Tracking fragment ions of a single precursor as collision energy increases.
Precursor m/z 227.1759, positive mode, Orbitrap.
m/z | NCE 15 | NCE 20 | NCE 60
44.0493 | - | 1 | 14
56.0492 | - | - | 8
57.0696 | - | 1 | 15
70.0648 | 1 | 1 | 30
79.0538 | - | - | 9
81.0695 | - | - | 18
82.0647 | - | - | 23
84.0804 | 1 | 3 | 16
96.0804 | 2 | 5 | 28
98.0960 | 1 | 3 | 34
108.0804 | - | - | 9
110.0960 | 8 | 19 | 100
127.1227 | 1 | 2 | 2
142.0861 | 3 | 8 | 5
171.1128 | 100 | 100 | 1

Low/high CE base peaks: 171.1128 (C8H15N2O2+) / 110.0960 (C7H12N+).
Question: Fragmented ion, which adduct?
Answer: [M+H]+
Question: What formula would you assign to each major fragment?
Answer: 171.1128 C8H15N2O2+, 110.0960 C7H12N+, 98.0960 C6H12N+, 96.0804 C6H10N+, 84.0804 C5H10N+, 82.0647 C5H8N+, 81.0695 C6H9+, 70.0648 C4H8N+
Question: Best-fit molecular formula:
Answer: C12H22N2O2
Question: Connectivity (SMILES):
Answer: CC(C)(C)OC(=O)N1CCCC2(CNC2)C1
